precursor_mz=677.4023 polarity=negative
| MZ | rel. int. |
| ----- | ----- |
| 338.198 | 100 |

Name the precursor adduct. [2M-H]-. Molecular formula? C18H29NO5. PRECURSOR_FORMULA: C36H57N2O10-. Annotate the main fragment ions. 338.198 C18H28NO5-. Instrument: Bruker timsTOF Pro 2. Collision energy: 40 eV. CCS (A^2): 278.6.
